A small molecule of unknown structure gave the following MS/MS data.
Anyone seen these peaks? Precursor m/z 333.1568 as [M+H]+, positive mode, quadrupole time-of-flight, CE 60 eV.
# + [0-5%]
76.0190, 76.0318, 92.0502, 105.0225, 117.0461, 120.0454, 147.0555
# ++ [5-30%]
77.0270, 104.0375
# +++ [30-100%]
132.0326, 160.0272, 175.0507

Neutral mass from [M+H]+: 333.1568 - 1.0073 = 332.1495 Da.
Even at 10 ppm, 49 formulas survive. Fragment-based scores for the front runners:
C16H20N4O4 +3.2 ppm, 100%
C14H17FN8O -4.3 ppm, 100%
C16H21ClN6 -6.3 ppm, 100%
Fragment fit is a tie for C16H20N4O4 and C16H21ClN6. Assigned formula C16H20N4O4 (+3.2 ppm, RDBE 9).
Taking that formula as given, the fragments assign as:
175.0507 C9H7N2O2+, loss of C7H14N2O2
160.0272 C8H4N2O2+, loss of C8H17N2O2
132.0326 C7H4N2O+, loss of C9H17N2O3
104.0375 C6H4N2+, loss of C10H17N2O4
77.0270 C5H3N+, loss of C11H18N3O4
Compound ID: 1-{4-methoxypyrazolo[1,5-a]pyridine-3-carbonyl}pyrrolidin-3-yl N,N-dimethylcarbamate; molecular formula C16H20N4O4; SMILES COc1cccn2ncc(C(=O)N3CCC(OC(=O)N(C)C)C3)c12
